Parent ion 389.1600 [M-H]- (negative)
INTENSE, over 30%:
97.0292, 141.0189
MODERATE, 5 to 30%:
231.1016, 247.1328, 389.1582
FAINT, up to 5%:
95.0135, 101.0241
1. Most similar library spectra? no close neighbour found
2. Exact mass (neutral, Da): 390.1679
3. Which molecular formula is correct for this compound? C21H26O7
4. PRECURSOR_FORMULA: C21H25O7-
5. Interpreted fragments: 247.1328 C15H19O3-; 141.0189 C6H5O4-; 97.0292 C5H5O2-
6. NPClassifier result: Terpenoids; Sesquiterpenoids
7. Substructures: carboxylic acid; ester; lactone; alcohol
8. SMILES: C(=CC=CC(=O)O)C(=O)OC1C=C2COC(=O)C2(O)C2(C)CCCC(C)(C)C12
9. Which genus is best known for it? Aspergillus
10. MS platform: Orbitrap ID-X
11. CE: merged NCE 20/30/60
